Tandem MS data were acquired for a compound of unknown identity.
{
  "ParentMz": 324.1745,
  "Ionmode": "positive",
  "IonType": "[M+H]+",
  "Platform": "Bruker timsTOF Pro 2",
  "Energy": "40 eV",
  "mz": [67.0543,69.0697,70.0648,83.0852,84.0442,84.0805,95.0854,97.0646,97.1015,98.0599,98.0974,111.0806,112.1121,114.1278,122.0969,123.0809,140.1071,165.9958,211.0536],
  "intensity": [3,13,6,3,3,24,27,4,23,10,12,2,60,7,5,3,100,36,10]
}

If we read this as [M+H]+, the neutral should be 324.1745 - 1.0073 = 323.1672 Da.
Considering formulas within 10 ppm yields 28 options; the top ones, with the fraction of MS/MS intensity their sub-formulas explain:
C16H25N3O2S +1.5 ppm, 94%
C15H27ClFNO3 +2.7 ppm, 84%
C14H27FNO4P +3.3 ppm, 85%
C14H30NO3PS -3.6 ppm, 82%
C17H26NO3P +6.8 ppm, 82%
Result: C16H25N3O2S explains the most MS/MS signal at +1.5 ppm, RDBE 6.
Fragments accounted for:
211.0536 C9H11N2O2S+, loss of C7H15N
165.9958 C7H4NO2S+, loss of C9H22N2
140.1071 C8H14NO+, loss of C8H12N2OS
112.1121 C7H14N+, loss of C9H12N2O2S
98.0974 C6H12N+, loss of C10H14N2O2S
97.1015 C7H13+, loss of C9H13N3O2S
95.0854 C7H11+, loss of C9H15N3O2S
84.0805 C5H10N+, loss of C11H16N2O2S
69.0697 C5H9+, loss of C11H17N3O2S
Annotated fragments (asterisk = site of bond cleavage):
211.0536 *C(=O)Nc1cc(C(=O)NCC)sc1C
165.9958 *C(=O)Nc1cc(C(*)=O)sc1C
140.1071 *C(=O)N1CCCCCCC1
112.1121 *N1CCCCCCC1
Verdict: N-[5-(ethylcarbamoyl)-2-methylthiophen-3-yl]azocane-1-carboxamide, formula C16H25N3O2S, SMILES c1c(C(=O)NCC)sc(C)c1NC(=O)N1CCCCCCC1.
